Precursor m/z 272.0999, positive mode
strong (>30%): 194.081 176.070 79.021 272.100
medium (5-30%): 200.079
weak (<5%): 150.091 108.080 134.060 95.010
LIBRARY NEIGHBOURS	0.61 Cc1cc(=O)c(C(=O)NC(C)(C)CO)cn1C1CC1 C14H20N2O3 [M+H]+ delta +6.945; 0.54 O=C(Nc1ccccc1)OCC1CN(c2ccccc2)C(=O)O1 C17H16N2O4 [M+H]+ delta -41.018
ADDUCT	[M+Na]+
CANDIDATE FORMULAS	C7H16ClN7O (+0.8 ppm), C12H15N3O3 (-2.7 ppm), C12H18ClF2N (+4.4 ppm); 5 CHNOPSFCl formulas within 5 ppm
FORMULA	C12H15N3O3
FRAGMENTS	200.079 C9H11N3NaO+
GROUPS	carboxylic acid; pyridine; pyrazole
SMILES	Cc1cc(=O)n(CCC(=O)O)c2nn(C)c(C)c12
INSTRUMENT	Orbitrap ID-X
COLLISION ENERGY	NCE 20%
